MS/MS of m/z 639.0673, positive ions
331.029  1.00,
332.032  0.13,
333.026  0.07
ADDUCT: [2M+Na]+
NEUTRAL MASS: 308.0386
FORMULA: C14H13ClN2O2S
RDBE: 9
INSTRUMENT: Bruker timsTOF Pro 2
COLLISION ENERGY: stepped 20/40/60 eV
CCS: 230.8
